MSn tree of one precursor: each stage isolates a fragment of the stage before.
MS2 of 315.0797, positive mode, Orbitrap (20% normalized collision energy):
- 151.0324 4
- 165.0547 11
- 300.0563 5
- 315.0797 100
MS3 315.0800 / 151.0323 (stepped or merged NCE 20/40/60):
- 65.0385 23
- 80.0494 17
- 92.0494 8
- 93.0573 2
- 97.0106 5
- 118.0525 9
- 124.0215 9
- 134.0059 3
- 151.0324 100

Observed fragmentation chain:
C16H15N2O3S+, minus C9H8O3 gives C7H7N2S+
{"adduct": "[M+H]+", "formula": "C16H14N2O3S", "smiles": "COc1cccc(C(=O)Nc2ccc3ncsc3c2)c1OC"}
